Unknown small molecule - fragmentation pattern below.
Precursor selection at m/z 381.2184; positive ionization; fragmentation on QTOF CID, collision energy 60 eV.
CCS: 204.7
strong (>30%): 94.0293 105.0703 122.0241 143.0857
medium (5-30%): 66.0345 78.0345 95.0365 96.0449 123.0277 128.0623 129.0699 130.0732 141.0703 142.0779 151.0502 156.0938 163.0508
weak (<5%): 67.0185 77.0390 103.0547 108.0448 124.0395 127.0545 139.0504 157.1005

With [M+H]+ as the ion type, we get M = 381.2184 - 1.0073 = 380.2111.
Candidate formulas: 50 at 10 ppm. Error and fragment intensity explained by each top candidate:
C20H29FN2O4 0.0 ppm, 99%
C23H28N2O3 +3.0 ppm, 99%
C18H29ClN6O +5.2 ppm, 99%
C17H29N6O2P +5.7 ppm, 99%
Fragment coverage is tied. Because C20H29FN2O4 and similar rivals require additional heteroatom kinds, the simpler C23H28N2O3 is chosen (+3.0 ppm; RDBE 11).
Fragment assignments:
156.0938 C12H12+, loss of C11H17N2O3
143.0857 C11H11+, loss of C12H18N2O3
142.0779 C11H10+, loss of C12H19N2O3
129.0699 C10H9+, loss of C13H20N2O3
128.0623 C10H8+, loss of C13H21N2O3
122.0241 C6H4NO2+, loss of C17H25NO
105.0703 C8H9+, loss of C15H20N2O3
96.0449 C5H6NO+, loss of C18H23NO2
94.0293 C5H4NO+, loss of C18H25NO2
Which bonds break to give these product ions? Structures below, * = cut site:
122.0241 *Oc1cc(C(*)=O)ccn1
105.0703 *Cc1ccc(C)cc1
94.0293 *Oc1cc(*)ccn1
Identified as Cc1ccc(CC2(O)CCN(C(=O)c3ccnc(OC4CCC4)c3)CC2)cc1 (molecular formula C23H28N2O3).
